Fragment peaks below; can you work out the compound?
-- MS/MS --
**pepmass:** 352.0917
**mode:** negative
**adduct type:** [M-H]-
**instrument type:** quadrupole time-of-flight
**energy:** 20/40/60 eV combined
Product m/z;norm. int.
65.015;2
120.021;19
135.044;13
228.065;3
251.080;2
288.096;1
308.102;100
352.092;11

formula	C16H14F3N3O3
groups	carboxylic acid; amide; benzene ring; trifluoromethyl
smiles	n1cc(C(=O)N(C)C(C)c2cccc(C(F)(F)F)c2)ncc1C(=O)O
